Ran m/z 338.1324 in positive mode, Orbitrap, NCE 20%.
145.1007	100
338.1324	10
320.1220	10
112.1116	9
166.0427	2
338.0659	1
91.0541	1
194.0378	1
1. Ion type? [M+H]+
2. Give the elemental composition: C19H19N3OS
3. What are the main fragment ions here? 320.1220 C19H18N3S+, 145.1007 C11H13+
4. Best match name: N-(5-methyl-2,1,3-benzothiadiazol-4-yl)-1-phenylcyclopentanecarboxamide
5. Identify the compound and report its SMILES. Cc1ccc2nsnc2c1NC(=O)C1(c2ccccc2)CCCC1
